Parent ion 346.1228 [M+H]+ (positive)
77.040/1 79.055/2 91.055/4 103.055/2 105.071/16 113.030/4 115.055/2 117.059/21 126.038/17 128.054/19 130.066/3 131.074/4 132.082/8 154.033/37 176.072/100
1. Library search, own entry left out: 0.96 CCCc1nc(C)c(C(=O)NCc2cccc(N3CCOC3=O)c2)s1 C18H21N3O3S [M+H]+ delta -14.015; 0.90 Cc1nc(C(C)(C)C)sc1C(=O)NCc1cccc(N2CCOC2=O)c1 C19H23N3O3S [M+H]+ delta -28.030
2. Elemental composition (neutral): C17H19N3O3S
3. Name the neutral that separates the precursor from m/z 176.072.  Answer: C7H10N2OS
4. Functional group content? amide; carbamate; benzene ring; thiazole
5. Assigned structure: CCc1nc(C)c(C(=O)NCc2cccc(N3CCOC3=O)c2)s1
6. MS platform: Bruker timsTOF Pro 2
7. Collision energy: 40 eV
8. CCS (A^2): 175.1
